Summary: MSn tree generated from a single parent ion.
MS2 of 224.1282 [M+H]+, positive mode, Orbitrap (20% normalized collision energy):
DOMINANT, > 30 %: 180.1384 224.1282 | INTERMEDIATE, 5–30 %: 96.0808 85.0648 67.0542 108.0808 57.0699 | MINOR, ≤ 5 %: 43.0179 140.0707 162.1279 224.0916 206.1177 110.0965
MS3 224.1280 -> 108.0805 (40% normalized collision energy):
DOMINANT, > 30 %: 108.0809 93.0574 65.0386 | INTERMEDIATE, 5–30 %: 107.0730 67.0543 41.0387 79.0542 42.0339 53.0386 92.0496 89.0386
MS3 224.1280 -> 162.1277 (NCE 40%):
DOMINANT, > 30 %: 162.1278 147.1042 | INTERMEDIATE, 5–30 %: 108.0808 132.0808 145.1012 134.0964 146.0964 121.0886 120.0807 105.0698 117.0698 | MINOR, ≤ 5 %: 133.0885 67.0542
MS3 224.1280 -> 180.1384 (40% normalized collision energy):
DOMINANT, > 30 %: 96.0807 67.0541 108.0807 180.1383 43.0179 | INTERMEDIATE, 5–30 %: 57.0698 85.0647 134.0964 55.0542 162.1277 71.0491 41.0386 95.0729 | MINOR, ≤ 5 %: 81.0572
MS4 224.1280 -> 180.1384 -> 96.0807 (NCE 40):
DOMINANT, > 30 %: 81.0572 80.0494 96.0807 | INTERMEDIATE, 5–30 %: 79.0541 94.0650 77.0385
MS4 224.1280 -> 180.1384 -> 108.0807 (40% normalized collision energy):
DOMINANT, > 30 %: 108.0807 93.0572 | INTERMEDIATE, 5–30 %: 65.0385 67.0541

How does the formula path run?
C12H18NO3+ -(C5H8O3)-> C7H10N+
C12H18NO3+ -(CH2O3)-> C11H16N+
C12H18NO3+ -(CO2)-> C11H18NO+ -(C5H8O)-> C6H10N+
C12H18NO3+ -(CO2)-> C11H18NO+ -(C4H8O)-> C7H10N+
What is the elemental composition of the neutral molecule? C12H17NO3
Any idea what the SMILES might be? Cc1cc(C(=O)O)c(C)n1C1CCCOC1
